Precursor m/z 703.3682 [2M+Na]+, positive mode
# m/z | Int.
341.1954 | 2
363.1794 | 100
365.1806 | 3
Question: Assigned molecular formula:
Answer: C19H24N4O2
Question: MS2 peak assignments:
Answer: 363.1794 C19H24N4NaO2+
Question: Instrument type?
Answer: Bruker timsTOF Pro 2
Question: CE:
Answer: 20/40/60 eV combined
Question: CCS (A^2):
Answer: 254.4
